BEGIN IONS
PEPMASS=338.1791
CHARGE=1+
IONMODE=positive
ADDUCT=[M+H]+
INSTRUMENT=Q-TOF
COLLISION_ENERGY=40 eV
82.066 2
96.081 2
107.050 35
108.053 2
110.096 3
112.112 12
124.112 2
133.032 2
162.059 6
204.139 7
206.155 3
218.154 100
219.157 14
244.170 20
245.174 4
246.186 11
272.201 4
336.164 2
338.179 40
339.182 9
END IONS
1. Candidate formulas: C18H27NO3S (+2.0 ppm), C12H28N5O2PS (+5.0 ppm), C15H25F2NO5 (+5.2 ppm), C14H27NO8 (-5.5 ppm), C17H30Cl2FN (-6.3 ppm); 31 CHNOPSFCl formulas within 10 ppm
2. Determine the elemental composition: C18H27NO3S
3. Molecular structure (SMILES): O=S1(=O)CCCC1CN1CCC(CCc2ccc(O)cc2)CC1
4. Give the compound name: 2-({4-[2-(4-hydroxyphenyl)ethyl]piperidin-1-yl}methyl)-1lambda6-thiolane-1,1-dione
